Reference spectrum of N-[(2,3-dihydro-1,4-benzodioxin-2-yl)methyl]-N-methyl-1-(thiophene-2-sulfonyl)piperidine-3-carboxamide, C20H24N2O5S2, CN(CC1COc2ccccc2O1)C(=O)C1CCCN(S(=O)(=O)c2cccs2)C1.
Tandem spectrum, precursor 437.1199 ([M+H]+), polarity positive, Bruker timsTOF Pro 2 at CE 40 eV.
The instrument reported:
<5%: 98.991 | 5-30%: 166.069, 178.071, 258.026 [C10H12NO3S2+] | >30%: 146.958 [C4H3O2S2+], 175.984 [C5H6NO2S2+], 180.103 [C10H14NO2+], 230.031 [C9H12NO2S2+]
CCS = 193.5
